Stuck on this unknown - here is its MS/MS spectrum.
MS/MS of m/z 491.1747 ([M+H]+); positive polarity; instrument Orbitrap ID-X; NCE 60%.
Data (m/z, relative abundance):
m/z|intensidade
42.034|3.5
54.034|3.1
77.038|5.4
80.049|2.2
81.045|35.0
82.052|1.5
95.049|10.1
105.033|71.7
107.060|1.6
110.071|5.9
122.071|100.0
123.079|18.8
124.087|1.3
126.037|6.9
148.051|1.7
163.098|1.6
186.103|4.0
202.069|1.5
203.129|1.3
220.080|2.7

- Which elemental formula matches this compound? C26H26N4O4S
- Contained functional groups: ester, aniline nitrogen, thioether, benzene ring, pyrimidine
- Proposed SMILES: CC(=C(CCOC(=O)c1ccccc1)SC(=O)c1ccccc1)N(C=O)Cc1cnc(C)nc1N
- Which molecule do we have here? Bentiamine
